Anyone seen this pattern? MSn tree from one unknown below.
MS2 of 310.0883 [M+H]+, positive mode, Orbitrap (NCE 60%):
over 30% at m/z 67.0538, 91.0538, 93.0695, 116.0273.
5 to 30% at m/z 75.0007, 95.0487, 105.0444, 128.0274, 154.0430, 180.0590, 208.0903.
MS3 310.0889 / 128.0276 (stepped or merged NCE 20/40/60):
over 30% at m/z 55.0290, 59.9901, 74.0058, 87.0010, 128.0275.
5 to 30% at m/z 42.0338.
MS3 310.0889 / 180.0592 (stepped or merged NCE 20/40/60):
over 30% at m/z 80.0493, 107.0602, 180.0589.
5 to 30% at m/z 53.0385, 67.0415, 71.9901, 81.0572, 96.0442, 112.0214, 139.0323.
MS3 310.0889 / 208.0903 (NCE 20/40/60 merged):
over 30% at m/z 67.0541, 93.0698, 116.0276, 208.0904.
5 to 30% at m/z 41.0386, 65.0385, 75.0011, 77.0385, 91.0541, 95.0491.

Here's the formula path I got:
C13H17ClN5S+, minus C9H11ClN2 gives C4H6N3S+
C13H17ClN5S+, minus C5H7ClN2 gives C8H10N3S+
C13H17ClN5S+, minus C3H3ClN2 gives C10H14N3S+
Which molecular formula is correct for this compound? C13H16ClN5S
Tentative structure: Cc1nsc(N2C3CCC2CC(n2cc(Cl)cn2)C3)n1
